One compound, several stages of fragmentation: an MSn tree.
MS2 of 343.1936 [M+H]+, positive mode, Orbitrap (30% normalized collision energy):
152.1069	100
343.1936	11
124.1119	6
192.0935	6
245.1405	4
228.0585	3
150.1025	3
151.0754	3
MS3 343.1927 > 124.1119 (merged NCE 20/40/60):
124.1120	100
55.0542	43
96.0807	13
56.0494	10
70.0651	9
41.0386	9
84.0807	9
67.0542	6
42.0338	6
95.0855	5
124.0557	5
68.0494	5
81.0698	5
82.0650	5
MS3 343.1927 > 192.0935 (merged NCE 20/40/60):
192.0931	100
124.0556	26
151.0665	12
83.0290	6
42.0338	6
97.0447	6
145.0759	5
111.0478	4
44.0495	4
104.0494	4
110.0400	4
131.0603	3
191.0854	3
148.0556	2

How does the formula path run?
C19H24FN4O+ -(C11H10FN3O)-> C8H14N+
C19H24FN4O+ -(C9H13NO)-> C10H11FN3+
- Neutral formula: C19H23FN4O
- Structure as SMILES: Cc1cc(NC(=O)C2CCN(C3CC3)CC2)n(-c2ccccc2F)n1
